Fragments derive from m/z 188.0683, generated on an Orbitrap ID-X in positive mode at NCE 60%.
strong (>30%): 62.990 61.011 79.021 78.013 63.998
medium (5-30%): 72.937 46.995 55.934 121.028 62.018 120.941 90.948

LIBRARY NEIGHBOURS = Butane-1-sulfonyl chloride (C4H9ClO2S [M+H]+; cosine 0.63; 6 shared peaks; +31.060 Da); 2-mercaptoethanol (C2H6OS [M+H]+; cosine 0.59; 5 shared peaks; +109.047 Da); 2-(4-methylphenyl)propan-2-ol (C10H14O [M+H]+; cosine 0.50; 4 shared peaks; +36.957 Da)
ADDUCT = [M+Na]+
FORMULA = C9H11NO2
NAME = 2-ETHOXYBENZAMIDE
SMILES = O(CC)c1ccccc1C(N)=O
